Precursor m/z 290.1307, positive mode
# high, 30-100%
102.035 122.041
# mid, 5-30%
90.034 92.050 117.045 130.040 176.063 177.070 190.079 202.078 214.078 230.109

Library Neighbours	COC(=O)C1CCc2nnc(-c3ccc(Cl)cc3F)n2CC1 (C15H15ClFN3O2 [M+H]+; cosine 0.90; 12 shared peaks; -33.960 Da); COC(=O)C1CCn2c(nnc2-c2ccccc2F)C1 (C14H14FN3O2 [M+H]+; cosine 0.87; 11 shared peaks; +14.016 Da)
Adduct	[M+H]+
Formula	C15H16FN3O2
Smiles	COC(=O)C1CCc2nnc(-c3ccccc3F)n2CC1
Instrument	Bruker timsTOF Pro 2
Collision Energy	60 eV
Ccs	163.6
